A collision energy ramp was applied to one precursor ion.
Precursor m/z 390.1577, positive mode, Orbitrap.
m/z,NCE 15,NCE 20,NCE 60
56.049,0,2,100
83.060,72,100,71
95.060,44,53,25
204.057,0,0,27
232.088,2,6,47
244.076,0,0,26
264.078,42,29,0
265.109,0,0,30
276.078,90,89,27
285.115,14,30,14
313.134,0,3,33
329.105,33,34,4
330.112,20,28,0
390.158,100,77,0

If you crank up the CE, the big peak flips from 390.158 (C18H21FN5O4+) to 56.049 (C3H6N+).
So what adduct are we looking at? [M+H]+. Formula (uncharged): C18H20FN5O4. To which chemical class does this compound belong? Naphthyridines. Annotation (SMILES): C1C(=NOC)C(CN)CN1c1nc2c(cc1F)c(=O)c(C(=O)O)cn2C1CC1. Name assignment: Gemifloxacin.
